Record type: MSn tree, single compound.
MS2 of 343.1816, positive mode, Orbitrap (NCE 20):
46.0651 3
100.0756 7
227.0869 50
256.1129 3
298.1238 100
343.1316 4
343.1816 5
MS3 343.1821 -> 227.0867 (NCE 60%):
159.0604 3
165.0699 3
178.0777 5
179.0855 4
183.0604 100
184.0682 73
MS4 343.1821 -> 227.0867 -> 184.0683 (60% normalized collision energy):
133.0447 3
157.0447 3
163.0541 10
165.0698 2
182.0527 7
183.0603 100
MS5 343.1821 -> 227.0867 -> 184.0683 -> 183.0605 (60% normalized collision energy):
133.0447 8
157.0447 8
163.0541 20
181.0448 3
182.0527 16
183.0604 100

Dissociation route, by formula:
C20H24FN2O2+ -(C5H12N2O)-> C15H12FO+ -(C2H3O)-> C13H9F+ -(H)-> C13H8F+
adduct: [M+H]+
formula: C20H23FN2O2
smiles: Cc1ccc(-c2ccc(C(=O)NCCC(=O)N(C)C)c(F)c2)cc1C
